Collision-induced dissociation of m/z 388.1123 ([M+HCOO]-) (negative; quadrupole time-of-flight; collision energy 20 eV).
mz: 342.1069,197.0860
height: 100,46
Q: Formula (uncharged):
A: C13H21N5O2S2
Q: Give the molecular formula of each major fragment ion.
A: 342.1069 C13H20N5O2S2-, 197.0860 C8H13N4S-
Q: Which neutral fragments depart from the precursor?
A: CH2O2 (formic acid from the adduct) to 342.1069
Q: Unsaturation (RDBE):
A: 6
Q: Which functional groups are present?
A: urea
Q: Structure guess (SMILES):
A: Cc1nsc(N2CCCN(C(=O)NC3CCS(=O)C3)CC2)n1
